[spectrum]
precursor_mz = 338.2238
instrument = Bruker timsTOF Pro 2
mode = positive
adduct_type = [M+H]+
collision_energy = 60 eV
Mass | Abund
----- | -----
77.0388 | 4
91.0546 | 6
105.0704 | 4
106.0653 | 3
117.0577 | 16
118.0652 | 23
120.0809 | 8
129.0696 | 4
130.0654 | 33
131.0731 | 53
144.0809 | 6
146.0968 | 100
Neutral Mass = 337.2154
Precursor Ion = C21H28N3O+
Fragments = 146.0968 C10H12N+; 131.0731 C9H9N+; 130.0654 C9H8N+
Diagnostic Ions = 91.0546 = benzyl/tropylium, 77.0388 = phenyl
Formula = C21H27N3O
Rdbe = 10
Groups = amide, tertiary amine, aniline nitrogen, benzene ring
Smiles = c1cc(NC(=O)C2CCN(C)c3ccccc32)ccc1CCN(C)C
